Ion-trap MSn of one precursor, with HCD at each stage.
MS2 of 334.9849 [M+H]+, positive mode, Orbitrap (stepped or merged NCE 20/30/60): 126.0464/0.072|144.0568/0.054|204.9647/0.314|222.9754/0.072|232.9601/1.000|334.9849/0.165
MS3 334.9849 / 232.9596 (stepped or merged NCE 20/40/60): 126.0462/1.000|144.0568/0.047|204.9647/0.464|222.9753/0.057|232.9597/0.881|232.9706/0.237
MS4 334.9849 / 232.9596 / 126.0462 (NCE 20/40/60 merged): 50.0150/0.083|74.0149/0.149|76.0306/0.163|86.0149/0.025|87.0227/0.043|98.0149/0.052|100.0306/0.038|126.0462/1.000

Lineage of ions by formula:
C14H12BrN2OS+, minus C3H6N2S gives C11H6BrO+, minus CBrO gives C10H6+
Question: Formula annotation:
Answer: C14H11BrN2OS
Question: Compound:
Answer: 5-bromo-N-(4,5-dihydro-1,3-thiazol-2-yl)-1-naphthamide
Question: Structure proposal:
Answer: C1(NC(=O)c2cccc3c(Br)cccc23)=NCCS1
